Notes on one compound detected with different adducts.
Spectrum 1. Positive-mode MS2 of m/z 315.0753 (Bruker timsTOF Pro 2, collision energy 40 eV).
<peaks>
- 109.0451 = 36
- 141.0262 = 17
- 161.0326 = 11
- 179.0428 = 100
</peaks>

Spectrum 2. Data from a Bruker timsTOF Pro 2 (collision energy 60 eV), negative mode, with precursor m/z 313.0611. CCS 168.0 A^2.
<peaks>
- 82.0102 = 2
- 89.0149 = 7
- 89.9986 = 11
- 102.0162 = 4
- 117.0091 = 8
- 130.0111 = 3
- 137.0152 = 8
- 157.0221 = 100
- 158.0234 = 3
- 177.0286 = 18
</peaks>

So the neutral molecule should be 314.0680 from 315.0753 as [M+H]+, 314.0684 from 313.0611 as [M-H]-.
Q: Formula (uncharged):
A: C14H10F4N2O2
Q: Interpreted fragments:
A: from the [M-H]- precursor, 177.0286 C6H4F3N2O-, 157.0221 C6H3F2N2O-, 137.0152 C6H2FN2O-, 117.0091 C6HN2O-, 89.9986 C5NO-
Q: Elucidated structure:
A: O=C(Cc1ccc(F)cc1)Nc1cc(C(F)(F)F)c[nH]c1=O
